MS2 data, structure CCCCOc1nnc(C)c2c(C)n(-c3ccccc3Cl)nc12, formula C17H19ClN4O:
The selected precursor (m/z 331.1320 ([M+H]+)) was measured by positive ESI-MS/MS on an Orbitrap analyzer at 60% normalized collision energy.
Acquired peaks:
mz = np.array([275.070, 152.026, 169.076, 219.032, 232.064, 244.028, 203.037, 248.059, 205.053, 246.043, 183.092, 257.059, 218.049, 170.084, 191.037])
rel = np.array([100, 38, 13, 9, 9, 5, 4, 4, 4, 3, 3, 3, 3, 2, 2])
ann = ["C13H12ClN4O+", "", "", "", "", "C12H7ClN3O+", "", "", "", "", "", "C13H10ClN4+", "", "", ""]
